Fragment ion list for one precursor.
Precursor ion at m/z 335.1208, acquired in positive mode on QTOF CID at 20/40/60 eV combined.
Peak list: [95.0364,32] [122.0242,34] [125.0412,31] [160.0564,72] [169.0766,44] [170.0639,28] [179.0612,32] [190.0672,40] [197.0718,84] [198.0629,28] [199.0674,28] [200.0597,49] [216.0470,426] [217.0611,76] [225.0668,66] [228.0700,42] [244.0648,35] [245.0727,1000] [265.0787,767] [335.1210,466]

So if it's [M+H]+, the molecule itself is 335.1208 - 1.0073 = 334.1135 Da.
Formula: C17H16F2N2O3, +1.9 ppm, RDBE 10 (one of 75 candidates at 10 ppm).
Fragment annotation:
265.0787 C13H11F2N2O2+, loss of C4H6O
244.0648 C13H9FN2O2+, loss of C4H8FO
122.0242 C6H4NO2+, loss of C11H13F2NO
95.0364 C5H5NO+, loss of C12H12F2NO2
Fragment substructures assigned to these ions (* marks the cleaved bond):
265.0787 *Oc1cc(C(=O)Nc2cccc(C(F)F)c2)ccn1
122.0242 *Oc1cc(C(*)=O)ccn1
95.0364 *Oc1cc(*)ccn1
Identified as O=C(Nc1cccc(C(F)F)c1)c1ccnc(OC2CCOC2)c1 (molecular formula C17H16F2N2O3).
